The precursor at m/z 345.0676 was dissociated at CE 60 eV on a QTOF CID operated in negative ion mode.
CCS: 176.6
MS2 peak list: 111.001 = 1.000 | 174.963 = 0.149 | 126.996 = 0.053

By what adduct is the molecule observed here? [M-H]-. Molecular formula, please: C14H19ClN2O4S. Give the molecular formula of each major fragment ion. 174.963 C6H4ClO2S-, 111.001 C6H4Cl-. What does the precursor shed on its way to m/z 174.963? C8H14N2O2. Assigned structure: CC1(NC(=O)C(CO)NS(=O)(=O)c2ccc(Cl)cc2)CCC1.
